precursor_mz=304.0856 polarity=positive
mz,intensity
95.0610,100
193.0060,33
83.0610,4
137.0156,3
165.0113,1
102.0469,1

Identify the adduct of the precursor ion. [M+H]+
Formula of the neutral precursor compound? C15H14ClN3O2
Tentative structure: c1(CNC(=O)c2oc3ccc(Cl)cc3c2C)cnn(C)c1
Instrument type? Bruker timsTOF Pro 2
Which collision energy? 40 eV
Collision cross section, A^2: 180.7
